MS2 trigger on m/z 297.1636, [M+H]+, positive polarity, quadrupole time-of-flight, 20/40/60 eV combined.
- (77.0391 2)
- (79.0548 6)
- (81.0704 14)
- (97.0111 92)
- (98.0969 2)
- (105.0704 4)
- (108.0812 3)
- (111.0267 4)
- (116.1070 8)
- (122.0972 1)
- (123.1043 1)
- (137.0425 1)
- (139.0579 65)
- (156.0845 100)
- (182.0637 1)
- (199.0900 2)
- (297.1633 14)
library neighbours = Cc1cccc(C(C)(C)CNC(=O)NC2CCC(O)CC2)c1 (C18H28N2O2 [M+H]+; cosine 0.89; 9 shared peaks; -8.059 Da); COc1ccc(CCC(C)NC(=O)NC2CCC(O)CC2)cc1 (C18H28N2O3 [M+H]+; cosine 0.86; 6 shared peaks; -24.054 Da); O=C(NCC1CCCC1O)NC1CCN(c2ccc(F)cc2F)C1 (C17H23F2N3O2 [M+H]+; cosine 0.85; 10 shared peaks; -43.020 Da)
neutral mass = 296.1558
formula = C15H24N2O2S
precursor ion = C15H25N2O2S+
groups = alcohol, urea, thiophene
name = 1-(4-hydroxycyclohexyl)-3-[2-methyl-3-(thiophen-2-yl)propyl]urea
smiles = CC(CNC(=O)NC1CCC(O)CC1)Cc1cccs1
